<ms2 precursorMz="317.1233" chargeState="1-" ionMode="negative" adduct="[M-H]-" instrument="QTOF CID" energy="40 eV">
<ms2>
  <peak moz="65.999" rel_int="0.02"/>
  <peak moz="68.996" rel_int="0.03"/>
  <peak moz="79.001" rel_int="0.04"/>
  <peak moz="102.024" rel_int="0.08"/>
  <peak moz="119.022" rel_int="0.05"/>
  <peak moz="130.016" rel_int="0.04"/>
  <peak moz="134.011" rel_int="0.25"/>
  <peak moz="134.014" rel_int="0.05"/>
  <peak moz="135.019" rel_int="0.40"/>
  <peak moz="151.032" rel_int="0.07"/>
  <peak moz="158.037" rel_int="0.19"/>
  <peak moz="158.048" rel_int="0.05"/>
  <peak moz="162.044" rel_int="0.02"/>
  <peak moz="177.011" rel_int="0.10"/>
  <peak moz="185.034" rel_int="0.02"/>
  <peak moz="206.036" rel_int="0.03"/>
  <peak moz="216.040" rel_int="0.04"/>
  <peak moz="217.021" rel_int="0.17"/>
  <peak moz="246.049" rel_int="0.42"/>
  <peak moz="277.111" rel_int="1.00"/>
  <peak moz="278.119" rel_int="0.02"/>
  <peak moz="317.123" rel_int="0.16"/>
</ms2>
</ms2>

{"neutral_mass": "318.1304", "precursor_ion": "C13H16F3N4O2-", "formula": "C13H17F3N4O2", "rdbe": "6", "groups": "tertiary amine, urea, pyridine, trifluoromethyl", "smiles": "CN(C)C1CN(C(=O)Nc2ccnc(OCC(F)(F)F)c2)C1"}
